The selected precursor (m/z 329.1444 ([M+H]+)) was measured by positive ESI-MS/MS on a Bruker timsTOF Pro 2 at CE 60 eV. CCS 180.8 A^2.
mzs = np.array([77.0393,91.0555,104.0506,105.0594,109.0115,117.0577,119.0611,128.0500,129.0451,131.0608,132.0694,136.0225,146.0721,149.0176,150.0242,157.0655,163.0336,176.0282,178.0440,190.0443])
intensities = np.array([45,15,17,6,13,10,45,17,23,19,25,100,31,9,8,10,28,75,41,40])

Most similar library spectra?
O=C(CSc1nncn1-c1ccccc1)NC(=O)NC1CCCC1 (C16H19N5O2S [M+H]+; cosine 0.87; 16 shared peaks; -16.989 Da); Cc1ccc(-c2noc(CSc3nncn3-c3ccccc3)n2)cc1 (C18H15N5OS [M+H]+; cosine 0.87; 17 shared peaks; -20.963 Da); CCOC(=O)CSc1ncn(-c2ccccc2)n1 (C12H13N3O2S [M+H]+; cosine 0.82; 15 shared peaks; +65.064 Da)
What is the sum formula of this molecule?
C17H20N4OS
Which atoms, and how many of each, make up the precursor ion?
C17H21N4OS+
Major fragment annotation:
190.0443 C9H8N3S+; 178.0440 C8H8N3S+; 176.0282 C8H6N3S+; 146.0721 C8H8N3+; 136.0225 C7H6NS+; 129.0451 C8H5N2+; 104.0506 C7H6N+; 77.0393 C6H5+
Propose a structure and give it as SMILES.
C#CC(CC)(CC)NC(=O)CSc1nncn1-c1ccccc1
